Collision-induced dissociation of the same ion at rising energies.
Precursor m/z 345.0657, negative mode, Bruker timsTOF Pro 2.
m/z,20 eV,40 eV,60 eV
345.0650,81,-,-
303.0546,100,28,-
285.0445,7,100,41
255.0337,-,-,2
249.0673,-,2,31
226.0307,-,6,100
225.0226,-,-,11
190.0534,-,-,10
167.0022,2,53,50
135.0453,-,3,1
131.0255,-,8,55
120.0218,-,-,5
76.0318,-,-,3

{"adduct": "[M-H]-", "fragments": "303.0546 C15H12ClN2O3-; 285.0445 C15H10ClN2O2-; 249.0673 C15H9N2O2-; 225.0226 C13H6ClN2-; 167.0022 C7H4ClN2O-; 131.0255 C7H3N2O-", "formula": "C17H15ClN2O4", "smiles": "O=C(Nc1ccc(Cl)cc1NC(C)=O)c1cccc(C(=O)OC)c1"}
